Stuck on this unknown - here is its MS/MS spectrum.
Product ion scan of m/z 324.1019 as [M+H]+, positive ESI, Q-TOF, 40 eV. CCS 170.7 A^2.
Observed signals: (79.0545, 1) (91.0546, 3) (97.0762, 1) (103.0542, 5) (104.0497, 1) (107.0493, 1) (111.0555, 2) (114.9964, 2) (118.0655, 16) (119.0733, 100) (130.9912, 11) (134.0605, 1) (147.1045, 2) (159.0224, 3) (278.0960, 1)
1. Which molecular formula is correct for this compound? C14H17N3O4S
2. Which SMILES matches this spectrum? CCn1nccc1S(=O)(=O)NC(Cc1ccccc1)C(=O)O
3. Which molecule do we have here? (2R)-2-(1-ethyl-1H-pyrazole-5-sulfonamido)-3-phenylpropanoic acid
